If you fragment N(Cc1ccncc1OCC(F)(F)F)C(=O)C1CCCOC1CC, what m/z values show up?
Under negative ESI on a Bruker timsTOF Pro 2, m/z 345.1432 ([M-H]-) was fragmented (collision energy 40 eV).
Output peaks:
119.0249 15
121.0198 7
136.0195 6
145.0408 38
147.0367 100
163.0316 26
180.1029 67
285.1247 9
